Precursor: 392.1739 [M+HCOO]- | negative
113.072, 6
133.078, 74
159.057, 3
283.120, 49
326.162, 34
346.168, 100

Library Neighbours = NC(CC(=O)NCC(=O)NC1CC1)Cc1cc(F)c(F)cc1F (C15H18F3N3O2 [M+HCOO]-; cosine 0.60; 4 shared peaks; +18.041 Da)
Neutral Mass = 347.1758
Candidate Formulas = C17H22FN5O2 (-0.2 ppm), C9H26FN7O4S (+1.7 ppm), C20H21N5O (+3.1 ppm), C14H28F3NO3S (+4.3 ppm); 38 CHNOPSFCl formulas within 10 ppm
Formula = C17H22FN5O2
Fragments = 346.168 C17H21FN5O2-, 283.120 C15H15N4O2-, 133.078 C5H10FN2O-
Smiles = Cc1ccn(-c2ccccc2CNC(=O)NC(C)C(=O)NCCF)n1
Instrument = Bruker timsTOF Pro 2
Collision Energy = 20 eV
Ccs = 195.1
